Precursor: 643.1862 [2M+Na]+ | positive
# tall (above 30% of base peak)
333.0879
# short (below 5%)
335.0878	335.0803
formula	C14H18N2O4S
fragments	333.0879 C14H18N2NaO4S+
instrument	Bruker timsTOF Pro 2
collision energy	stepped 20/40/60 eV
ccs	238.3
